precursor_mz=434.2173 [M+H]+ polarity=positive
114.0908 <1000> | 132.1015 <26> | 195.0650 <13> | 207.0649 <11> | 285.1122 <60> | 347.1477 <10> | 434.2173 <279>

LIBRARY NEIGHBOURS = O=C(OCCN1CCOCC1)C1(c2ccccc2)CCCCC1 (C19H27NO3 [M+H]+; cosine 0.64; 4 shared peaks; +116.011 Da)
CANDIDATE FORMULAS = C23H31NO7 (-0.1 ppm), C19H27F4N5O2 (-0.1 ppm), C24H35NO2S2 (-2.1 ppm), C15H29FN9O3P (-3.4 ppm), C13H33Cl2N9O3 (+3.9 ppm); 55 CHNOPSFCl formulas within 5 ppm
FORMULA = C23H31NO7
PRECURSOR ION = C23H32NO7+
SMILES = C1CN(CCOC(=O)CCC(C)=CCc2c(O)c3c(c(C)c2OC)COC3=O)CCO1
NAME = mycophenolate mofetil
INSTRUMENT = Orbitrap ID-X
COLLISION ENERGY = NCE 20%
